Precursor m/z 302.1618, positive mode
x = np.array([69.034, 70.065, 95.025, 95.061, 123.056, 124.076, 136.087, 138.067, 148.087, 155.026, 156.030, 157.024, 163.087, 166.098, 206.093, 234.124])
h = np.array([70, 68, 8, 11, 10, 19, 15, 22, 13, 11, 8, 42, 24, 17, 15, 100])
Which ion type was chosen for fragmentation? [M+H]+
Candidate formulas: C10H22F3N5S (-0.9 ppm), C15H19N5O2 (+2.2 ppm), C9H21F2N5O4 (-5.4 ppm), C10H17F2N9 (-9.9 ppm); 22 CHNOPSFCl formulas within 10 ppm
Formula: C15H19N5O2
Fragment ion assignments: 234.124 C12H16N3O2+; 70.065 C4H8N+; 69.034 C4H5O+
Diagnostic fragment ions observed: 70.065 = pyrrolinium (proline/pyrrolidine immonium)
How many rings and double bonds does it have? 9
Predicted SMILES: O=C(CCn1ccnc1)N1CCCC1c1noc(C2CC2)n1
Annotated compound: 1-[2-(5-cyclopropyl-1,2,4-oxadiazol-3-yl)pyrrolidin-1-yl]-3-(1H-imidazol-1-yl)propan-1-one
Instrument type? Bruker timsTOF Pro 2
Collision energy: 40 eV
CCS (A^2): 172.5
